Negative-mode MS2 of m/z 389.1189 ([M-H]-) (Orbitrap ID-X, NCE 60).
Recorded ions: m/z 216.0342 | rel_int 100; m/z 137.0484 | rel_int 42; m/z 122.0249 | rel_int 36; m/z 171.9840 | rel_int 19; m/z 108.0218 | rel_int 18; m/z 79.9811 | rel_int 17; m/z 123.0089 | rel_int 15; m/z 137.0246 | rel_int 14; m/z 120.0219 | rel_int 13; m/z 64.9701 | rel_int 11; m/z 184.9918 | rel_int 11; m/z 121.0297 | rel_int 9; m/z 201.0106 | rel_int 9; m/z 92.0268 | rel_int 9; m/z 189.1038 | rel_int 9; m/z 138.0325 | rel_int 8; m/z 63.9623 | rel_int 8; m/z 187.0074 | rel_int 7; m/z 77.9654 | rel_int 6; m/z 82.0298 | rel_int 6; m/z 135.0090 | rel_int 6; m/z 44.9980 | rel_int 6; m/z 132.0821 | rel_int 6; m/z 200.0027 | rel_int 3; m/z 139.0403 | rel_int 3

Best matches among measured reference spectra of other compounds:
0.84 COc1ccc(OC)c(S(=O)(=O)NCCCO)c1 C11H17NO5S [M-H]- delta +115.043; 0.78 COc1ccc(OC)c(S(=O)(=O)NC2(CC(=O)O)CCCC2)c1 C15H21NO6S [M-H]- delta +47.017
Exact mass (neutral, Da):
390.1249
Formulas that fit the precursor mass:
C15H21F2N4O4P (-1.7 ppm), C19H19F5O3 (+1.9 ppm), C17H16F2N6O3 (+2.5 ppm), C19H22N2O5S (+3.2 ppm), C19H22F4O2S (-3.8 ppm); 77 CHNOPSFCl formulas within 5 ppm
Formula:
C19H22N2O5S
Annotate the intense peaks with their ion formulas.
216.0342 C8H10NO4S-, 120.0219 C7H4O2-, 79.9811 H2NO2S-
In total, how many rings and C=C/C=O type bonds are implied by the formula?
10
Connectivity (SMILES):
COc1ccc(OC)c(S(=O)(=O)NCC2CC(=O)N(c3ccccc3)C2)c1
